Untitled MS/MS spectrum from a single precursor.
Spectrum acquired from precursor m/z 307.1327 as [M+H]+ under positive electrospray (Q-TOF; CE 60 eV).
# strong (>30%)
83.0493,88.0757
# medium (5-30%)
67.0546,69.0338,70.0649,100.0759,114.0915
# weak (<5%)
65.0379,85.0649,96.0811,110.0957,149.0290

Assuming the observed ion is [M+H]+, M is 307.1327 - 1.0073 = 306.1254 Da.
Accurate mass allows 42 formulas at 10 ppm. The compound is C12H22N2O5S (+1.6 ppm, 3 rings plus double bonds).
Formulas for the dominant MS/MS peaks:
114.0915 C6H12NO+, loss of C6H11NO4S
100.0759 C5H10NO+, loss of C7H13NO4S; methylene-morpholinium
88.0757 C4H10NO+, loss of C8H13NO4S
83.0493 C5H7O+, loss of C7H16N2O4S
70.0649 C4H8N+, loss of C8H15NO5S
69.0338 C4H5O+, loss of C8H18N2O4S
67.0546 C5H7+, loss of C7H16N2O5S
Each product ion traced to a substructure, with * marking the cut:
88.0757 *N1CCOCC1
83.0493 *CC1CCOC1
69.0338 *C1CCOC1
Verdict: CC(NS(=O)(=O)CC1CCOC1)C(=O)N1CCOCC1 (formula C12H22N2O5S).
